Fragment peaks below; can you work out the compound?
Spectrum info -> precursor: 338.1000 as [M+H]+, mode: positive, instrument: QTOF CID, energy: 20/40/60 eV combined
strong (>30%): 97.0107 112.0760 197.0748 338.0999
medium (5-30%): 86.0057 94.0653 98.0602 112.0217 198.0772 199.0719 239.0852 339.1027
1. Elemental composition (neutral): C15H19N3O2S2
2. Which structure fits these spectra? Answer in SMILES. CC(C(=O)NCc1cccs1)N1CCOC(c2nccs2)C1
3. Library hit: 2-[2-(1,3-thiazol-2-yl)morpholin-4-yl]-N-[(thiophen-2-yl)methyl]propanamide
